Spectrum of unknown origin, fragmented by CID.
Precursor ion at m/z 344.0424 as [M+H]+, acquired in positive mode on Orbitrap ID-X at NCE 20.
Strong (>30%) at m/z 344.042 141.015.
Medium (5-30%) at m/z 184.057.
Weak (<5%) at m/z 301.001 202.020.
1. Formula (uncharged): C14H12ClF2N3OS
2. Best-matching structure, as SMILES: c1(N2CCN(C(=O)c3c(F)cccc3F)CC2)ncc(Cl)s1
